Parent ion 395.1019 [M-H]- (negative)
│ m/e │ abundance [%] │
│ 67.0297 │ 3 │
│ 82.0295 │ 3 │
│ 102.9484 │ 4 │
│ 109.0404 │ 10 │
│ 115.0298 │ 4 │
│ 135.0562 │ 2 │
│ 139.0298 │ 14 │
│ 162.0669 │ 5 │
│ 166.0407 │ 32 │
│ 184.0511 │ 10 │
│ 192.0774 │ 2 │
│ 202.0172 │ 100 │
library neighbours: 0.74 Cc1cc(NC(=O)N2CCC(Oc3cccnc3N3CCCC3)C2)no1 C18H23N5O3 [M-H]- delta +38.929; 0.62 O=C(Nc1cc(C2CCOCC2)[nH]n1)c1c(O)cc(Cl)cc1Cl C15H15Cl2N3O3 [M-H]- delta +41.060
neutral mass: 396.1102
candidate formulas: C11H21ClN8O4S (-0.8 ppm), C16H23ClF2N2O3S (+1.5 ppm), C19H17ClN6O2 (-2.5 ppm), C20H20F3O3P (-2.6 ppm); 94 CHNOPSFCl formulas within 5 ppm
formula: C19H17ClN6O2
rdbe: 14
smiles: CC(=O)c1cc(C(=O)NC(C)Cn2ccc(-c3ccc(C#N)c(Cl)c3)n2)[nH]n1
instrument: Orbitrap ID-X
collision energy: NCE 60%
